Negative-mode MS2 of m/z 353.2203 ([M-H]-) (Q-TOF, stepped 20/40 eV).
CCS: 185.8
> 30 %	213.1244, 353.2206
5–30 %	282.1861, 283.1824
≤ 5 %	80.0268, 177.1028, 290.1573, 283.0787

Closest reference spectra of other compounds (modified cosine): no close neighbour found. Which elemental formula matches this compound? C17H30N4O4. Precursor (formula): C17H29N4O4-. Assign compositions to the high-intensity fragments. 177.1028 C10H13N2O-; 80.0268 C3H2N3-. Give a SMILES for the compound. C1COCCN1C(=O)CC1CCN(C(C)C(=O)NC(=O)NCC)CC1.
